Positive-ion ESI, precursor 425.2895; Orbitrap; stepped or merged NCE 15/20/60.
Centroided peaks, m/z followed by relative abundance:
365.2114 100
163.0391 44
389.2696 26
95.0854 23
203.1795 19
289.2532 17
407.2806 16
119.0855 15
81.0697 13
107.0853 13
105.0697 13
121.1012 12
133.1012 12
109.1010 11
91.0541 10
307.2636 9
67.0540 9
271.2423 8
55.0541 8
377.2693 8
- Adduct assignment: [M+H-H2O]+
- Which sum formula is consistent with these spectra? C24H42O7
- Canonical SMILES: CC(CCOC(=O)CCC(=O)O)CCC1(C)C(C)CCC2(C)C1CC(O)C(O)C2(C)O
